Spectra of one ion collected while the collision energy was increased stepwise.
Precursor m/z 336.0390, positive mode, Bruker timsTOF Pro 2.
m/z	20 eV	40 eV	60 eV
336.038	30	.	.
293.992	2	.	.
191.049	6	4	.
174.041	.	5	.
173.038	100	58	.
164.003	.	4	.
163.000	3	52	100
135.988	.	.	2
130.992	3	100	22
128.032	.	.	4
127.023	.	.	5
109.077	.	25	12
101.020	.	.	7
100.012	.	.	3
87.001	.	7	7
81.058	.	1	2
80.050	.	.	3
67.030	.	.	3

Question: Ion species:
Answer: [M+H]+
Question: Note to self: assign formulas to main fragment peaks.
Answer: 173.038 C6H9N2O2S+; 130.992 C3H3N2O2S+
Question: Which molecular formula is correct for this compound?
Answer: C12H12ClF2N3O2S
Question: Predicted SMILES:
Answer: CC(C)n1cnc(S(=O)(=O)Nc2cc(F)c(F)cc2Cl)c1
Question: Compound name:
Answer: N-(2-chloro-4,5-difluorophenyl)-1-(propan-2-yl)-1H-imidazole-4-sulfonamide
